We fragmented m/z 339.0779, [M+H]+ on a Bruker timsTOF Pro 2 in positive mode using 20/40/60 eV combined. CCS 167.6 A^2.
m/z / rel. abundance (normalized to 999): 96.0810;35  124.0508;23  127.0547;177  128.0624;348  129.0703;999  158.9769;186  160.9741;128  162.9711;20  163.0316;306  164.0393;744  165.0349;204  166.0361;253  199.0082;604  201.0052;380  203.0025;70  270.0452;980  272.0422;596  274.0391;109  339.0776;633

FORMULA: C15H16Cl2N4O
SMILES: O=C(CCn1cncn1)N1CCCC1c1ccc(Cl)c(Cl)c1
